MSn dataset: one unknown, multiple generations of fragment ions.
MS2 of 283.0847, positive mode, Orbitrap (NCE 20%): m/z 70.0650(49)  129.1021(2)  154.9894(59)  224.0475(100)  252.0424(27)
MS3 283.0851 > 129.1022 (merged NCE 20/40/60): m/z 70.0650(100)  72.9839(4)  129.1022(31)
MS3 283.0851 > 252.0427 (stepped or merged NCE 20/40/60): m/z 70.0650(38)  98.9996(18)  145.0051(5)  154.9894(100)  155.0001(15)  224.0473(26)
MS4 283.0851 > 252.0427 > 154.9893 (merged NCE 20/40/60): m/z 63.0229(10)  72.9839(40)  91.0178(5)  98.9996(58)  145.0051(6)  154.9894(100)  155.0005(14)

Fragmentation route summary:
C13H16ClN2O3+ -(C7H3ClO2)-> C6H13N2O+
C13H16ClN2O3+ -(CH5N)-> C12H11ClNO3+ -(C5H7NO)-> C7H4ClO2+
{"adduct": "[M+H]+", "formula": "C13H15ClN2O3", "smiles": "CNC(=O)C1CCCN1C(=O)c1ccc(O)c(Cl)c1", "name": "1-(3-chloro-4-hydroxybenzoyl)-N-methylpyrrolidine-2-carboxamide"}
